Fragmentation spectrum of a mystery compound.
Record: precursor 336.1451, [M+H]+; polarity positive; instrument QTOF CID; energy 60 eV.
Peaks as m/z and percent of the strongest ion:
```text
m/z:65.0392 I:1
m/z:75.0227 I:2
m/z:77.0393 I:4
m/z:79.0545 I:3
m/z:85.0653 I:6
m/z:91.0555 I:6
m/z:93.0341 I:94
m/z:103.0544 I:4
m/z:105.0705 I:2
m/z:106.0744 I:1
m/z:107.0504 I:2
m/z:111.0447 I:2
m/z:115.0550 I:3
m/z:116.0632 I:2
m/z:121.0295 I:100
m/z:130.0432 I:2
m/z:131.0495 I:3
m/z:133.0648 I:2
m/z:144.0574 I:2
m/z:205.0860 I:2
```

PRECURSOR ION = C17H22NO6+
DIAGNOSTIC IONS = 77.0393 = phenyl
FORMULA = C17H21NO6
GROUPS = carboxylic acid; amide; benzene ring; morpholine
SMILES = O=C(O)C1CN(C(=O)c2cccc(OCC3CCCO3)c2)CCO1
